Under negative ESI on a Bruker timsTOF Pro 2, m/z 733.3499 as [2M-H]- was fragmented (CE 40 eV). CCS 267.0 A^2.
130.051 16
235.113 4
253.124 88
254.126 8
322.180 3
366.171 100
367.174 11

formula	C22H25NO4
groups	carboxylic acid, amide, benzene ring, morpholine
smiles	O=C(O)C1COCCN1C(=O)CC(Cc1ccccc1)Cc1ccccc1
